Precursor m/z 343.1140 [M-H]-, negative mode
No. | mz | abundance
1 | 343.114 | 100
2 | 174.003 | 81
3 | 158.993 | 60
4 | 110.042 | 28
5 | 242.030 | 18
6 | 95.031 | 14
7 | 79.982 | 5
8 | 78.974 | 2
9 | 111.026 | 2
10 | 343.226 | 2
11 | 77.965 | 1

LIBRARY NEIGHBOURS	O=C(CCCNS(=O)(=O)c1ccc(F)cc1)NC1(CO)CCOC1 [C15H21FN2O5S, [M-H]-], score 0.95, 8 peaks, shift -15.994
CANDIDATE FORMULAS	C9H25N6O2PS2 (-1.5 ppm), C15H21FN2O4S (+1.9 ppm), C18H18ClFN4 (+2.5 ppm), C13H23F3N2OS2 (+2.6 ppm), C14H20F4O5 (-9.9 ppm); 82 CHNOPSFCl formulas within 10 ppm
FORMULA	C15H21FN2O4S
FRAGMENTS	242.030 C10H9FNO3S-; 174.003 C6H5FNO2S-; 158.993 C6H4FO2S-
SMILES	C1(C)CN(C(=O)CCCNS(=O)(=O)c2ccc(F)cc2)CCO1
NAME	4-fluoro-N-{4-[(2R)-2-methylmorpholin-4-yl]-4-oxobutyl}benzene-1-sulfonamide
INSTRUMENT	Bruker timsTOF Pro 2
COLLISION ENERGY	stepped 20/40/60 eV
CCS	177.5
